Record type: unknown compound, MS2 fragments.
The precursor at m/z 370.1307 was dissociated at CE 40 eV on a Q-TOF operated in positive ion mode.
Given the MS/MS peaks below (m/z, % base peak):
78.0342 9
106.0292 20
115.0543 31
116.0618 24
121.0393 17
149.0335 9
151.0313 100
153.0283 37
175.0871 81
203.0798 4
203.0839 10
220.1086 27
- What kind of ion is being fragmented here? [M+H]+
- Candidate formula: C20H20ClN3O2
- Resolved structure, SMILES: O=C(NC1CCc2c(Cl)cccc21)c1cccc(C(=O)N2CCCC2)n1
